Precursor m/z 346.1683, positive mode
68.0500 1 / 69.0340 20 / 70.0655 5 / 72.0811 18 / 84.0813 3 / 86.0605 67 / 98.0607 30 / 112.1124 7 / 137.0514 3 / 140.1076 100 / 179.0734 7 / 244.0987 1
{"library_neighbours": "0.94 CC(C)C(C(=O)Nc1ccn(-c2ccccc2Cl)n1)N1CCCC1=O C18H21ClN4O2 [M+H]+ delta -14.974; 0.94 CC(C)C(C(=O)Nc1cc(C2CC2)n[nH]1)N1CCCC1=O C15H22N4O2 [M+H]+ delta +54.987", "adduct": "[M+H]+", "formula": "C17H20FN5O2", "smiles": "CC(C)C(C(=O)Nc1nc(-c2ccccc2F)n[nH]1)N1CCCC1=O", "instrument": "Bruker timsTOF Pro 2", "collision_energy": "60 eV", "ccs": "182.4"}
